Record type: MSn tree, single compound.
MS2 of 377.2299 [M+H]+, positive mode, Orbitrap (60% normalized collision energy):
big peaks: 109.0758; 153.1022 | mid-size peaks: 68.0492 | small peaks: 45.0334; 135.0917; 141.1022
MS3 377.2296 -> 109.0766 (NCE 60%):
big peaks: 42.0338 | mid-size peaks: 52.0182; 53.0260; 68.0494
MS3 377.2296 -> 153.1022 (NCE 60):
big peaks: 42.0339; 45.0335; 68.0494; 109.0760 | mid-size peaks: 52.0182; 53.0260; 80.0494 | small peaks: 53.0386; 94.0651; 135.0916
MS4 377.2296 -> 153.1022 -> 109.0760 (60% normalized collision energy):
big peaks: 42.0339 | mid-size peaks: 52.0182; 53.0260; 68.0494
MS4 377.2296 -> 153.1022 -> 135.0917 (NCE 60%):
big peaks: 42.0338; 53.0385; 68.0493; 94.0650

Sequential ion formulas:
C18H29N6O3+ -(C12H20N4O3)-> C6H9N2+
C18H29N6O3+ -(C10H16N4O2)-> C8H13N2O+ -(C2H4O)-> C6H9N2+
C18H29N6O3+ -(C10H16N4O2)-> C8H13N2O+ -(H2O)-> C8H11N2+
- Determine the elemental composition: C18H28N6O3
- Resolved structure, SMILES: Cc1nn(CCO)c(C)c1CNC1CCN(c2cc(=O)n(C)c(=O)n2C)C1
